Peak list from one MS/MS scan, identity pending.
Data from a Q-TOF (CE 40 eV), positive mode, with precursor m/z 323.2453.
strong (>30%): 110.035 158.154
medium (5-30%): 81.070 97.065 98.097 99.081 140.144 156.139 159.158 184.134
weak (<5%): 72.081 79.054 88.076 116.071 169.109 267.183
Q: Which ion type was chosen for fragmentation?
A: [M+H]+
Q: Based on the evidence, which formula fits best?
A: C17H30N4O2
Q: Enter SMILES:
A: CCCN(CC1CCCCO1)C(=O)Nc1cnn(C(C)(C)C)c1
